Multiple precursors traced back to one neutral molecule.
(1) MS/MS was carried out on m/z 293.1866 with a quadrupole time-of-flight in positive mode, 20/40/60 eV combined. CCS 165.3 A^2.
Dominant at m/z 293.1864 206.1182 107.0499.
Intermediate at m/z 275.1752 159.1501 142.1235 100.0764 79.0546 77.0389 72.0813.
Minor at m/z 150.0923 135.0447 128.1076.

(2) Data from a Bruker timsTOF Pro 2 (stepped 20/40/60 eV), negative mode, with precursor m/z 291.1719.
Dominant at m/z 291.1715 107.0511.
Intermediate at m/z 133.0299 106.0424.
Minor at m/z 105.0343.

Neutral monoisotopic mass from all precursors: 292.1793 from 293.1866 as [M+H]+; 292.1792 from 291.1719 as [M-H]-.
- From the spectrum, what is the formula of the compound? C16H24N2O3
- Fragment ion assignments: from the [M-H]- precursor, 133.0299 C8H5O2-; 107.0511 C7H7O-; 106.0424 C7H6O-
- Predicted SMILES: CC(CNC(=O)Cc1ccccc1O)CN1CCOCC1
- What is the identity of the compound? 2-(2-hydroxyphenyl)-N-[2-methyl-3-(morpholin-4-yl)propyl]acetamide
